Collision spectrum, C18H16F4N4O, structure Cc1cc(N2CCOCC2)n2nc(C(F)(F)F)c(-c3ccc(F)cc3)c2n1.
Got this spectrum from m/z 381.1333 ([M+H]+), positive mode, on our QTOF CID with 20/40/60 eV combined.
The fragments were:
Ion m/z,Abund
381.134,1000
337.107,116
361.127,64
286.135,58
209.033,47
310.095,44
242.107,43
240.093,42
277.088,40
228.094,38
241.098,34
312.135,30
